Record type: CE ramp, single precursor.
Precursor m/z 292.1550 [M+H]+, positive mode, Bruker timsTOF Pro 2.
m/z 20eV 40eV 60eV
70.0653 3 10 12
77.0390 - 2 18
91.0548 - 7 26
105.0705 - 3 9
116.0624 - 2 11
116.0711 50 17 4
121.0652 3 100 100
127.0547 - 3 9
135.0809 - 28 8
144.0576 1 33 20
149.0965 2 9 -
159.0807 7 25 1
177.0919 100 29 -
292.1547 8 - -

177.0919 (C11H13O2+) rules the low-energy spectrum, and 121.0652 (C8H9O+) rules the high-energy one.
1. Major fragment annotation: 177.0919 C11H13O2+, 159.0807 C11H11O+, 144.0576 C10H8O+, 135.0809 C9H11O+, 121.0652 C8H9O+, 116.0711 C5H10NO2+, 116.0624 C9H8+, 91.0548 C7H7+
2. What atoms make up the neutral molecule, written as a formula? C16H21NO4
3. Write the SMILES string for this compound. C1CC(C(=O)O)N(C(=O)CCCc2ccc(OC)cc2)C1
